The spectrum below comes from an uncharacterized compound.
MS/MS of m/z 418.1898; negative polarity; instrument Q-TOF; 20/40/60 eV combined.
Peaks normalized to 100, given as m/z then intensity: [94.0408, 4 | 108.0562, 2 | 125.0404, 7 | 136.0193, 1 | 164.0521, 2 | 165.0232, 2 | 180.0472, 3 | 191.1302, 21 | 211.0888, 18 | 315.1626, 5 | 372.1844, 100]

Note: [M+HCOO]- assumed; M = 418.1898 - 44.9982 = 373.1916 Da.
Accurate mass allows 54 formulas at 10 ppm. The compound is C19H24FN5O2 (+0.5 ppm, 10 rings plus double bonds).
Key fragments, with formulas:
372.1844 C19H23FN5O2-, loss of formic acid from the adduct (CH2O2)
211.0888 C10H12FN2O2-, loss of C10H13N3O2
191.1302 C10H15N4-, loss of C10H10FNO4
125.0404 C7H6FO-, loss of C13H19N5O3
94.0408 C4H4N3-, loss of C16H21FN2O4
Record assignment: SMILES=COc1ccc(CNC(=O)N(C)C2CCCN(c3cccnn3)C2)cc1F; formula=C19H24FN5O2
